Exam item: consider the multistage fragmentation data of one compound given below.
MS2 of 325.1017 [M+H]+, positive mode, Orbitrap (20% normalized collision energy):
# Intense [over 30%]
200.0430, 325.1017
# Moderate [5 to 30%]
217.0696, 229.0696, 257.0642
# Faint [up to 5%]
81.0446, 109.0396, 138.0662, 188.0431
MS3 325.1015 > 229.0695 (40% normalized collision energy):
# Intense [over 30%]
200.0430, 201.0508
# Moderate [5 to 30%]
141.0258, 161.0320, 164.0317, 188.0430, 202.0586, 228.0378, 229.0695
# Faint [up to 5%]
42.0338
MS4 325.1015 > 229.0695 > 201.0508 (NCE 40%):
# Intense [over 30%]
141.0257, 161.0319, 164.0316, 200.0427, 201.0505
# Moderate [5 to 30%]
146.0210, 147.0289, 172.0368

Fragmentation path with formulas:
C13H12F3N6O+ -(C4H4N2O)-> C9H8F3N4+ -(CH2N)-> C8H6F3N3+
formula	C13H11F3N6O
smiles	O=C(Cn1ccnc1)NCc1nnc2cc(C(F)(F)F)ccn12
